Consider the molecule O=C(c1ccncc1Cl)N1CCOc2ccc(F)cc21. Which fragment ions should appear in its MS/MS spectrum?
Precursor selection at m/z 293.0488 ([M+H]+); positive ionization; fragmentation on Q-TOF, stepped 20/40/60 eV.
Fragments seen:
m/z (Th);RA;annotation
293.049;87;C14H11ClFN2O2+
257.073;10;C14H10FN2O2+
229.078;10;C13H10FN2O+
153.059;9;
139.990;13;C6H3ClNO+
113.003;100;
111.995;7;
78.035;16;
